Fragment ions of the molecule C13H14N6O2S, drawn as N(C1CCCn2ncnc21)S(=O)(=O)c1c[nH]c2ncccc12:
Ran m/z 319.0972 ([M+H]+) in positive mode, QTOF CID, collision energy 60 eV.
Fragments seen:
{"ions": [[68.050,5,"C4H6N+"],[78.035,27],[90.034,30],[95.061,2,"C5H7N2+"],[105.045,10,"C6H5N2+"],[106.029,2],[117.045,54,"C7H5N2+"],[119.061,3,"C7H7N2+"],[120.056,2,"C6H6N3+"],[122.072,90,"C6H8N3+"],[133.040,100]]}
CCS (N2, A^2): 170.7
